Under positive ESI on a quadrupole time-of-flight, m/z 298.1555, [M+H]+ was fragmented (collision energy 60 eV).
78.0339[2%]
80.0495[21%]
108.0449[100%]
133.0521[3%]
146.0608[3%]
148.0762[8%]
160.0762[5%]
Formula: C17H19N3O2
Fragments: 160.0762 C10H10NO+; 148.0762 C9H10NO+; 146.0608 C9H8NO+; 108.0449 C6H6NO+; 80.0495 C5H6N+
Groups: amide; pyridine; piperidine
Smiles: Cc1c[nH]cc1C(=O)N1CC2CC(C1)c1cccc(=O)n1C2
Name: (1R,9S)-11-(4-methyl-1H-pyrrole-3-carbonyl)-7,11-diazatricyclo[7.3.1.0,2,7]trideca-2,4-dien-6-one
